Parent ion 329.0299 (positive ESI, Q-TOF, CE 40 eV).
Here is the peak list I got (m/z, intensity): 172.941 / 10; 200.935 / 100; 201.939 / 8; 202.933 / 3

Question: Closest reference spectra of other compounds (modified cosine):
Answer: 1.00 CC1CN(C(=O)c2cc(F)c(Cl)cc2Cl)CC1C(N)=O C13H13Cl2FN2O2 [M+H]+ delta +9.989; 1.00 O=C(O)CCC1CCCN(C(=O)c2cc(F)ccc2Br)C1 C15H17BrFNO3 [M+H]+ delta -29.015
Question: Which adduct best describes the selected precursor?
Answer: [M+H]+
Question: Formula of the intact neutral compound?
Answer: C13H14BrFN2O2
Question: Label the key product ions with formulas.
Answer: 200.935 C7H3BrFO+, 172.941 C6H3BrF+
Question: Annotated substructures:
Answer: amide, benzene ring, pyrrolidine, aryl fluoride, aryl bromide
Question: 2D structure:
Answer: CC1CN(C(=O)c2cccc(Br)c2F)CC1C(N)=O
